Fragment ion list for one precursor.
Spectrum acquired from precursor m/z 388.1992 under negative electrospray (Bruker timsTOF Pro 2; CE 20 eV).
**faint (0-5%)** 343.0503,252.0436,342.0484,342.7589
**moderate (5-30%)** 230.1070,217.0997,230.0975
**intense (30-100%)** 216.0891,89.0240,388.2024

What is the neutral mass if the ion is [M+HCOO]-? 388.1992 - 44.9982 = 343.2010 Da.
Even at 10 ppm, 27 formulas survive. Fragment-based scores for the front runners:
C9H27FN9O2P +0.2 ppm, 90%
C18H25N5O2 +0.5 ppm, 90%
C18H33NOS2 +1.9 ppm, 87%
C17H29NO6 +4.4 ppm, 87%
Tied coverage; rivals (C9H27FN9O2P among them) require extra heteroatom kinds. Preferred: C18H25N5O2, +0.5 ppm, RDBE 9.
Fragment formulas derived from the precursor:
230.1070 C11H12N5O-, loss of C8H14O3
216.0891 C10H10N5O-, loss of C9H16O3
Possible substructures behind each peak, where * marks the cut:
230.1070 *Cn1nnc(CN(C)C(=O)c2ccccc2)n1
216.0891 *n1nnc(CN(C)C(=O)c2ccccc2)n1
Verdict: CC1CCC(O)(Cn2nnc(CN(C)C(=O)c3ccccc3)n2)CC1 (formula C18H25N5O2).
